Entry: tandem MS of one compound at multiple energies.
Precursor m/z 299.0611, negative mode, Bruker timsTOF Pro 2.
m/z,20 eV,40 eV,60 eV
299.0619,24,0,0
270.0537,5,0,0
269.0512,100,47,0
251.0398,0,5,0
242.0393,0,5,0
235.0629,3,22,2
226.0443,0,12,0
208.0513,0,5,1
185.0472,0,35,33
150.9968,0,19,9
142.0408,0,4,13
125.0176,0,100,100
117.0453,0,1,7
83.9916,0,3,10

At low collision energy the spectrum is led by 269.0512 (C13H9N4OS-); at high energy, 125.0176 (C5H5N2S-) takes over.
ADDUCT	[M-H]-
FRAGMENTS	269.0512 C13H9N4OS-; 150.9968 C6H3N2OS-; 142.0408 C8H4N3-; 125.0176 C5H5N2S-; 83.9916 C3H2NS-
FORMULA	C14H12N4O2S
SMILES	O=C(Nc1nc2c(s1)COCC2)c1cccc2cn[nH]c12
NAME	N-{4H,6H,7H-pyrano[4,3-d][1,3]thiazol-2-yl}-1H-indazole-7-carboxamide
